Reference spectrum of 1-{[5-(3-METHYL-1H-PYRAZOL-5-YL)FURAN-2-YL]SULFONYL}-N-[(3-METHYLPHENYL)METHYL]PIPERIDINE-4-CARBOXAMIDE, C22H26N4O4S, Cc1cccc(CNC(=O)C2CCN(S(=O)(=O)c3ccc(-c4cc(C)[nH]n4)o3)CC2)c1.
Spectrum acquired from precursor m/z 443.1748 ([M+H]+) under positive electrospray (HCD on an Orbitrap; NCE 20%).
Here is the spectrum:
strong (>30%): 105.0695 [C8H9+] 295.1110 [C14H19N2O3S+] 443.1740 [C22H27N4O4S+]
medium (5-30%): 149.0706 [C8H9N2O+] 322.0856 [C14H16N3O4S+] 379.2123
weak (<5%): 139.0385 215.1541 [C14H19N2+] 251.1179 253.1333 294.0910 [C13H16N3O3S+]
